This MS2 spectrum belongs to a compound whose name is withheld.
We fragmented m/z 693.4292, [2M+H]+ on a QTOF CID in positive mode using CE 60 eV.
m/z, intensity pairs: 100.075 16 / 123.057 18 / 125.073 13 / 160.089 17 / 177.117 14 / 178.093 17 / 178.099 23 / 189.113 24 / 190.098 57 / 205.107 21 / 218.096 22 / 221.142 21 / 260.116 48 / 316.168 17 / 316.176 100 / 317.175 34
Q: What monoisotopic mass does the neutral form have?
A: 346.2117
Q: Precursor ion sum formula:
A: C34H53N12O4+
Q: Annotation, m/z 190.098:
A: C10H12N3O+
Q: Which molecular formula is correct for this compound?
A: C17H26N6O2
Q: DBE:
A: 8
Q: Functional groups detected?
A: lactam, secondary amine, pyrazole
Q: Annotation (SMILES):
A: CCCCc1noc(CNC2CC(=O)N(C)C2c2cnn(C)c2C)n1
